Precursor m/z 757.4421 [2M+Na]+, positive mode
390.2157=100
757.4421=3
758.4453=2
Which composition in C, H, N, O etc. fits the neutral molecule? C22H29N3O2. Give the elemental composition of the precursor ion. C44H58N6NaO4+. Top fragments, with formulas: 390.2157 C22H29N3NaO2+. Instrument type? Bruker timsTOF Pro 2. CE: 20/40/60 eV combined. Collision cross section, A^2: 272.3.
